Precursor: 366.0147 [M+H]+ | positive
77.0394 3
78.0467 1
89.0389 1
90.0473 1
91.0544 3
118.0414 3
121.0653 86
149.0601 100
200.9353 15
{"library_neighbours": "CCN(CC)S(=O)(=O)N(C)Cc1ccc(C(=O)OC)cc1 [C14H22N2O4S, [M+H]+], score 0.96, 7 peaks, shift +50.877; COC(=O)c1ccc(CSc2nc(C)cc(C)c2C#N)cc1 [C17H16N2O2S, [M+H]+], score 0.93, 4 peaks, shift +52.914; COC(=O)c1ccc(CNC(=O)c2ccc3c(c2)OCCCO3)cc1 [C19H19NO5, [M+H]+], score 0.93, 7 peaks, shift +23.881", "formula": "C16H13BrFNO3", "smiles": "COC(=O)c1ccc(CNC(=O)c2ccc(F)cc2Br)cc1", "name": "methyl 4-{[(2-bromo-4-fluorophenyl)formamido]methyl}benzoate", "instrument": "Bruker timsTOF Pro 2", "collision_energy": "40 eV", "ccs": "175.8"}
